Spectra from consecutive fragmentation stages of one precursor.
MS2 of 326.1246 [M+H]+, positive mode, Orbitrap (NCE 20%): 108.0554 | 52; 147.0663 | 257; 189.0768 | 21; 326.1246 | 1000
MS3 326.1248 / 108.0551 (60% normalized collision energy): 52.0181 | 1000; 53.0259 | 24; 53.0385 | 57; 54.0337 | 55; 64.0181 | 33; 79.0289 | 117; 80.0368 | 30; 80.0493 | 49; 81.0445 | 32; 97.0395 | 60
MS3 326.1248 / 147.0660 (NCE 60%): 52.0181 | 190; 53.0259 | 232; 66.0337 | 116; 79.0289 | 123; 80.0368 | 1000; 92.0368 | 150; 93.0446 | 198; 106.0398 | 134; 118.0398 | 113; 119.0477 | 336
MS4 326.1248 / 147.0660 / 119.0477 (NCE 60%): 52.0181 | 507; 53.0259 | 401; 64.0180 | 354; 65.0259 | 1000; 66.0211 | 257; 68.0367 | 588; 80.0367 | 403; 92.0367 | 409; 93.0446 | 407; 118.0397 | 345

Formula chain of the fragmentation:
C16H16N5O3+, minus C9H9NO3 gives C7H7N4+, minus CH2N gives C6H5N3+
From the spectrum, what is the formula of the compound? C16H15N5O3. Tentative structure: O=C(CCNc1cnc2cnccn12)Nc1ccc2c(c1)OCO2. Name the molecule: N-(2H-1,3-BENZODIOXOL-5-YL)-3-({IMIDAZO[1,2-A]PYRAZIN-3-YL}AMINO)PROPANAMIDE.
